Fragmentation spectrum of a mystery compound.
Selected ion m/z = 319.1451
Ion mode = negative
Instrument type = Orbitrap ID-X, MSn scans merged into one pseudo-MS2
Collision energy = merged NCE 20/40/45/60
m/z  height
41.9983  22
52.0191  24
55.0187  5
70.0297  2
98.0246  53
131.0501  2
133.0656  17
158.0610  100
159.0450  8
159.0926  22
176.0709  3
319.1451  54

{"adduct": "[M-H]-", "formula": "C20H20N2O2", "smiles": "O=C(CCC(=O)c1ccccc1)NCCc1c[nH]c2ccccc12"}
